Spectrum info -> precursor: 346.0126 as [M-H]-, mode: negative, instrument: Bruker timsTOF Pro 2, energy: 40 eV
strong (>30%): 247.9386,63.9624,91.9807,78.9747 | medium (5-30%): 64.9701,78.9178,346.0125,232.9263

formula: C13H18BrNO3S
smiles: O=S(=O)(Cc1ccc(Br)cc1)NCC1(O)CCCC1
